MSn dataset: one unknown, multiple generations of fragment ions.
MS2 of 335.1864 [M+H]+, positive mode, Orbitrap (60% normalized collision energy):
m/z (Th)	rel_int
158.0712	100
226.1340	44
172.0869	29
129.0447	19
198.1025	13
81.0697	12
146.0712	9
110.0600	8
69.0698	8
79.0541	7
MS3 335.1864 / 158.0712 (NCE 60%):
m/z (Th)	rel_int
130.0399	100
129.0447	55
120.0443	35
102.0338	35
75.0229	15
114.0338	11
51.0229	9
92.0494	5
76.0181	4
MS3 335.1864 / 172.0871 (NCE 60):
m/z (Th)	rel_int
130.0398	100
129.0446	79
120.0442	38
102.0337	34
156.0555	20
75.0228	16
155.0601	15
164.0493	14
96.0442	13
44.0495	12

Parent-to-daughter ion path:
C20H23N4O+, minus C11H15NO gives C9H8N3+
C20H23N4O+, minus C10H13NO gives C10H10N3+
Composition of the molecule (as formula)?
C20H22N4O
Structure, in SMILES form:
Cc1cccnc1OCC1CCN(c2ncnc3ccccc23)CC1
